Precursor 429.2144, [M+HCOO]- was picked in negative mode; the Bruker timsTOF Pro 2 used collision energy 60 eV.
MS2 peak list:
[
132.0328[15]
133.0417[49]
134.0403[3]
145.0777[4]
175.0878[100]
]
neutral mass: 384.2161
precursor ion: C22H29N4O5-
fragments: 175.0878 C10H11N2O-, 133.0417 C7H5N2O-, 132.0328 C7H4N2O-
formula: C21H28N4O3
rdbe: 10
groups: amide; benzene ring; pyrrolidine; imidazole
smiles: CCCn1c(=O)n(CCC(=O)N2CCCC2C(=O)NC2CC2)c2ccccc21
